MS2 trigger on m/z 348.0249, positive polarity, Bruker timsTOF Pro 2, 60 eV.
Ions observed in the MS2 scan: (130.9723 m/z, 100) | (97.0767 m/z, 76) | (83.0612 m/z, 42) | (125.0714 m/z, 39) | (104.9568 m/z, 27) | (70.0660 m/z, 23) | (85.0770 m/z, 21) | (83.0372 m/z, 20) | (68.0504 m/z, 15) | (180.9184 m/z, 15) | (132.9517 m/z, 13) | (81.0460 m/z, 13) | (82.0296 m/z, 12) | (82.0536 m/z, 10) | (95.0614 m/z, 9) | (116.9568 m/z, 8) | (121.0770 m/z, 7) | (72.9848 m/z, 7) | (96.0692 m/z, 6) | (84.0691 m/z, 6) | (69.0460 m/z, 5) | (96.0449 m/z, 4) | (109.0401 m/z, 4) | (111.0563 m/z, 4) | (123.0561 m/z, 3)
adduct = [M+H]+
formula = C12H14ClN3O3S2
smiles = O=S(=O)(c1ccc(Cl)s1)N1CCN(Cc2ccon2)CC1
